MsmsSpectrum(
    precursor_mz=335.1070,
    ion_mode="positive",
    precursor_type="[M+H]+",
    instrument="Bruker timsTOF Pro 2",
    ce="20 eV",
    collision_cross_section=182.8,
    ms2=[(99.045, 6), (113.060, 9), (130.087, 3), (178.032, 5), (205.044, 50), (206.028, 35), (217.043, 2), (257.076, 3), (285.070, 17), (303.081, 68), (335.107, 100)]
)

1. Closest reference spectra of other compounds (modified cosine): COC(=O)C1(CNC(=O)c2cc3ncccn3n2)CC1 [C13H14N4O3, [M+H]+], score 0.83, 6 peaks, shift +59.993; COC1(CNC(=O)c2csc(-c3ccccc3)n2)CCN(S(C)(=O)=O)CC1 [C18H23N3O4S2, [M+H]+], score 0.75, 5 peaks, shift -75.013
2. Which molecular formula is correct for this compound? C16H18N2O4S
3. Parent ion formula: C16H19N2O4S+
4. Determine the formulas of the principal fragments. 303.081 C15H15N2O3S+; 206.028 C10H8NO2S+; 205.044 C10H9N2OS+
5. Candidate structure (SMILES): c1(-c2ccco2)nc(CC(=O)NCC2(C(=O)OC)CC2)sc1C
